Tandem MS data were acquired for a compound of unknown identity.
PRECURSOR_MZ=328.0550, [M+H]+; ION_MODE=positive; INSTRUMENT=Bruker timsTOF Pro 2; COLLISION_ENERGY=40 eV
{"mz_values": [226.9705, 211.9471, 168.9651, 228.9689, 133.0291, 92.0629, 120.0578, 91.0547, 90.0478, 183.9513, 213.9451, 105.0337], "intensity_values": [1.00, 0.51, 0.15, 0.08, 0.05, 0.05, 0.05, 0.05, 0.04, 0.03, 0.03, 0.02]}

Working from [M+H]+: M = 328.0550 - 1.0073 = 327.0477 Da.
The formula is C14H18BrNO3 (+2.2 ppm, RDBE 6).
Assign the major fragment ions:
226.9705 C9H8BrO2+, loss of C5H11NO
211.9471 C8H5BrO2+, loss of C6H14NO
183.9513 C7H5BrO+, loss of C7H14NO2
168.9651 C7H6Br+, loss of C7H13NO3
120.0578 C8H8O+, loss of C6H11BrNO2
92.0629 C7H8+, loss of C7H11BrNO3
91.0547 C7H7+, loss of C7H12BrNO3
90.0478 C7H6+, loss of C7H13BrNO3
Candidate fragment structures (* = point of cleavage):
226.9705 *C(=O)c1c(C)ccc(Br)c1OC
168.9651 *c1c(C)ccc(Br)c1*
120.0578 *c1ccc(C)c(*)c1OC
Output: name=3-bromo-2-methoxy-6-methyl-N-[(oxolan-2-yl)methyl]benzamide; formula=C14H18BrNO3; smiles=COc1c(Br)ccc(C)c1C(=O)NCC1CCCO1
